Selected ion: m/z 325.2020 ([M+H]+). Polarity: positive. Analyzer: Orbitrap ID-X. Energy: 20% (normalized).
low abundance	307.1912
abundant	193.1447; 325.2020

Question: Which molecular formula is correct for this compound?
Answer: C19H24N4O
Question: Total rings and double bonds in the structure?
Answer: 10
Question: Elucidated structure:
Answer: O=C(CCc1ccccc1)N1CCC(c2nncn2C2CC2)CC1
